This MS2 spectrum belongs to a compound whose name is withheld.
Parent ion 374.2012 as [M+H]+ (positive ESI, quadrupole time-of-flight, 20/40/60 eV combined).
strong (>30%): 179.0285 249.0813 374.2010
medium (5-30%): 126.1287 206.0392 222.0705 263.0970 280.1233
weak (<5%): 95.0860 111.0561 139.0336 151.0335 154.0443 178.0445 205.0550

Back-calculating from [M+H]+, 374.2012 - 1.0073 yields a neutral mass of 373.1939 Da.
50 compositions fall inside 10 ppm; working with C19H27N5OS (+0.8 ppm; RDBE 9).
Interpretation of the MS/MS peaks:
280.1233 C12H18N5OS+, loss of C7H10
263.0970 C12H15N4OS+, loss of C7H13N
249.0813 C11H13N4OS+, loss of C8H15N
206.0392 C9H8N3OS+, loss of C10H20N2
178.0445 C8H8N3S+, loss of C11H20N2O
126.1287 C8H16N+, loss of C11H12N4OS
Fragment-to-structure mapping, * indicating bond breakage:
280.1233 *N(C)CCN(*)C(=O)c1cnn(-c2nc(CC)cs2)c1
249.0813 *CCN(*)C(=O)c1cnn(-c2nc(CC)cs2)c1
206.0392 *C(=O)c1cnn(-c2nc(CC)cs2)c1
178.0445 *c1cnn(-c2nc(CC)cs2)c1
Compound: CCc1csc(-n2cc(C(=O)N3CCN(C)CC34CCCCC4)cn2)n1; Formula: C19H27N5OS
